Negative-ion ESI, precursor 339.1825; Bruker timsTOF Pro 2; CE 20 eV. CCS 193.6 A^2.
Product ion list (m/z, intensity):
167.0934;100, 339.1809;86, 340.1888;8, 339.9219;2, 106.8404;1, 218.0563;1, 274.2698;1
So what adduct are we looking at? [M-H]-. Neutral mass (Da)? 340.1899. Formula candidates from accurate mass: C19H24N4O2 (-0.4 ppm), C12H21FN10O (+4.1 ppm), C13H29ClN4O4 (+6.0 ppm); 34 CHNOPSFCl formulas within 10 ppm. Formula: C19H24N4O2. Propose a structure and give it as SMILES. COC1CC(c2ncn[nH]2)N(C(=O)Cc2ccc3c(c2)CCCC3)C1.
